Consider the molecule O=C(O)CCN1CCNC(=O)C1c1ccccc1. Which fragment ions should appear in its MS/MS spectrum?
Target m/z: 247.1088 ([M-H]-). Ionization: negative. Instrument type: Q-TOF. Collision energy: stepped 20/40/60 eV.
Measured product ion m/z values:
(71.014 7%)(C3H3O2-) (97.041 4%)(C4H5N2O-) (118.066 5%)(C8H8N-) (125.071 2%)(C6H9N2O-) (132.082 18%)(C9H10N-) (147.056 22%)(C8H7N2O-) (158.061 4%)(C10H8NO-) (175.088 45%)(C10H11N2O-) (203.119 53%)(C12H15N2O-) (204.103 25%)(C12H14NO2-) (229.097 3%)(C13H13N2O2-) (247.109 100%)(C13H15N2O3-)
Collision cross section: 162.5
